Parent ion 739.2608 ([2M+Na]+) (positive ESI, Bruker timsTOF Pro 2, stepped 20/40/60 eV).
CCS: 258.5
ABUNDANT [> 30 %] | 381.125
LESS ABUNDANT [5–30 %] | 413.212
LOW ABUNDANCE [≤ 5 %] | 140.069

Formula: C19H22N2O3S
Precursor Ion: C38H44N4NaO6S2+
Rdbe: 10
Smiles: CS(=O)(=O)Nc1ccc(C(=O)NCC2(c3ccccc3)CCC2)cc1
